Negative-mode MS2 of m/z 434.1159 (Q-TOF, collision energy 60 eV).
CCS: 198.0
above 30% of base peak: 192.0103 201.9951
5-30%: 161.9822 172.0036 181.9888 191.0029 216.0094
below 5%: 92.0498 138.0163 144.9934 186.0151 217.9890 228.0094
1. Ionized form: [M-H]-
2. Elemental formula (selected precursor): C21H19F3N3O2S-
3. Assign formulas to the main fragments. 217.9890 C8H3F3NOS-, 201.9951 C8H3F3NS-, 192.0103 C7H5F3NS-, 191.0029 C7H4F3NS-, 172.0036 C7H4F2NS-
4. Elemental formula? C21H20F3N3O2S
5. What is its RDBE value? 12
6. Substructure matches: amide; lactam; aniline nitrogen; thioether; benzene ring; piperazine; trifluoromethyl
7. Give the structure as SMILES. O=C1Nc2cc(C(F)(F)F)ccc2SC1CC(=O)N1CCN(c2ccccc2)CC1
